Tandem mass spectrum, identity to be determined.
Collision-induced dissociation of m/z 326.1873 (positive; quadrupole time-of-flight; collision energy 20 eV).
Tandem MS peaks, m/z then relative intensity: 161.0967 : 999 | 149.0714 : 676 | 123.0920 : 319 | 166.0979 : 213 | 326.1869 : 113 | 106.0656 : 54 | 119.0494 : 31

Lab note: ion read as [M+H]+, so M = 326.1873 - 1.0073 = 325.1800 Da.
formula_candidates=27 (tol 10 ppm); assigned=C19H23N3O2; error=+3.1 ppm; rdbe=10
With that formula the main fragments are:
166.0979 C8H12N3O+, loss of C11H12O
161.0967 C11H13O+, loss of C8H11N3O
149.0714 C8H9N2O+, loss of C11H15NO
123.0920 C7H11N2+, loss of C12H13NO2
106.0656 C7H8N+, loss of C12H16N2O2
For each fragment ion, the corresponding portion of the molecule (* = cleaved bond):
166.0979 *NC(=O)NCCc1ccccn1
161.0967 *C1CC(C)(C)Oc2ccccc21
149.0714 *C(=O)NCCc1ccccn1
123.0920 *NCCc1ccccn1
The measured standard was 3-(2,2-dimethyl-3,4-dihydro-2H-1-benzopyran-4-yl)-1-[2-(pyridin-2-yl)ethyl]urea (C19H23N3O2), SMILES CC1(C)CC(NC(=O)NCCc2ccccn2)c2ccccc2O1.
Note: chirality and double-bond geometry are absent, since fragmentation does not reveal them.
